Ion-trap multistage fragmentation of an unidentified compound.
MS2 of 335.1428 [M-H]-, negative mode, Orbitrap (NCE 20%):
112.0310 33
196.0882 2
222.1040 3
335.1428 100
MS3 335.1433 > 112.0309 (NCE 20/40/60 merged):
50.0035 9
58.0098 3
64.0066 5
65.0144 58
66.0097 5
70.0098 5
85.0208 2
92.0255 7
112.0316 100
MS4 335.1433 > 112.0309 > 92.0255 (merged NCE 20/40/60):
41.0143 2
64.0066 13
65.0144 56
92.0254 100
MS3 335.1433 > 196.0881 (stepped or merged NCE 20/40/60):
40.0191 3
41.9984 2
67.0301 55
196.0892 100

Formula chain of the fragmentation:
C15H17F2N6O- -(C11H14FN3O)-> C4H3FN3- -(FH)-> C4H2N3-
formula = C15H18F2N6O
smiles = CC(C)c1nc(N2CCN(c3ncncc3F)CC2)[nH]c(=O)c1F
